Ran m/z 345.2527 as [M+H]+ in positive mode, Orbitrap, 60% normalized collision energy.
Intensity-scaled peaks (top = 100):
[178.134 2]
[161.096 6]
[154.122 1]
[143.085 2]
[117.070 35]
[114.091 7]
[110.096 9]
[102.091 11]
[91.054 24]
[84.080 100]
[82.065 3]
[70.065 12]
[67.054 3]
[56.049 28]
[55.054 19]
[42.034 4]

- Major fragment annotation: 117.070 C9H9+, 91.054 C7H7+, 84.080 C5H10N+, 56.049 C3H6N+, 55.054 C4H7+
- Label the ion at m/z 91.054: C7H7+
- Structurally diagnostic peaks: 91.054 = benzyl/tropylium; 84.080 = tetrahydropyridinium (piperidine type); 70.065 = pyrrolinium (proline/pyrrolidine immonium)
- Write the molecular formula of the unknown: C21H32N2O2
- What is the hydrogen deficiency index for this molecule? 7
- Substructures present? amide; methoxy; tertiary amine; benzene ring; piperidine; pyrrolidine
- Propose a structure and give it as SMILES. COC1CCN(C2CCN(C(=O)CCCCc3ccccc3)CC2)C1
